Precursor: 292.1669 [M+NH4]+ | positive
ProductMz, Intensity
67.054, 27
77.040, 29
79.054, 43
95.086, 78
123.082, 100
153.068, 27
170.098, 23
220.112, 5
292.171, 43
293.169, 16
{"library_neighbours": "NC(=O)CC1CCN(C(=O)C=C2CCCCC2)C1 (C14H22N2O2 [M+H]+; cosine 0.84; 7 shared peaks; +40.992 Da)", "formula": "C15H18N2O3", "precursor_ion": "C15H22N3O3+", "fragments": "170.098 C12H12N+; 123.082 C8H11O+; 79.054 C6H7+; 77.040 C6H5+; 67.054 C5H7+", "diagnostic_ions": "77.040 = phenyl", "rdbe": "8", "groups": "amide, lactam, benzene ring, piperazine", "smiles": "CC1CN(C(=O)C2(Oc3ccccc3)CC2)CC(=O)N1", "instrument": "Bruker timsTOF Pro 2", "collision_energy": "20/40/60 eV combined"}
